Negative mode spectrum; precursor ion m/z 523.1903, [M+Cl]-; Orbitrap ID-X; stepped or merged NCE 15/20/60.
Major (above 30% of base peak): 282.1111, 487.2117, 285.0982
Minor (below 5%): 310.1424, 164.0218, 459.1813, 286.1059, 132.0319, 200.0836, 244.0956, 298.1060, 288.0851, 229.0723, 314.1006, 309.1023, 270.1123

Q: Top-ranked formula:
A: C23H32N6O4S
Q: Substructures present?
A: tertiary amine; sulfonamide; benzene ring; piperazine; imidazole
Q: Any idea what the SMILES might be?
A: CCCc1nc(C)c2c(=O)nc(-c3cc(S(=O)(=O)N4CCN(CC)CC4)ccc3OCC)[nH]n12
